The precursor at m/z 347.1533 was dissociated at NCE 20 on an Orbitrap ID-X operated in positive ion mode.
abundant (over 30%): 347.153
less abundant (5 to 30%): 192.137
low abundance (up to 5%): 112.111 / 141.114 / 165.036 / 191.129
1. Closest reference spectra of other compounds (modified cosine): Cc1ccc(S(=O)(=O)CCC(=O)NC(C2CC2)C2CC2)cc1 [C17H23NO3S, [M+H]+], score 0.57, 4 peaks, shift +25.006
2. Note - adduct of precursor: [M+H]+
3. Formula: C17H22N4O2S
4. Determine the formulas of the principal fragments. 192.137 C10H16N4+
5. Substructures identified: sulfonamide; benzene ring; pyrrolidine; pyrimidine
6. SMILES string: c1cc(C)ccc1S(=O)(=O)Nc1c(C)nc(N2CCCC2)nc1C
